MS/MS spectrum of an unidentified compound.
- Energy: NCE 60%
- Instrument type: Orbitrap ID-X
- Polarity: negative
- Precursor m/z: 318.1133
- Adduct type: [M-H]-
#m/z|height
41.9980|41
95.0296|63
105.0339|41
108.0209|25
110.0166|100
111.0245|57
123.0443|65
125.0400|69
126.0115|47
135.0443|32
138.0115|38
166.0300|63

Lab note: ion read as [M-H]-, so M = 318.1133 + 1.0073 = 319.1206 Da.
25 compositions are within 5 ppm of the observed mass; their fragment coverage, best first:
C10H15F2N7O3 +0.4 ppm, 100%
C11H19FN5O3P -1.2 ppm, 100%
C15H17F4NO2 +3.2 ppm, 100%
C13H14FN7O2 +4.0 ppm, 100%
C17H18FNO4 -4.4 ppm, 100%
Fragment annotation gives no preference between C17H18FNO4 and C10H15F2N7O3; C17H18FNO4 is the formula (-4.4 ppm, RDBE 9).
Interpreting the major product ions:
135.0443 C8H7O2-, loss of C9H10FNO2
123.0443 C7H7O2-, loss of C10H10FNO2
105.0339 C7H5O-, loss of C10H12FNO3
95.0296 C6H4F-, loss of C11H13NO4
41.9980 CNO-, loss of C16H17FO3; cyanate
Annotation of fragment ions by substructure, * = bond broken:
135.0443 *C1(O)CCCc2occc21
105.0339 *c1ccc(OC)c(*)c1
95.0296 *c1ccc(*)c(F)c1
With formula C17H18FNO4, the structure that explains the spectrum is o1ccc2c1CCCC2(O)CNC(=O)c1ccc(OC)c(F)c1.
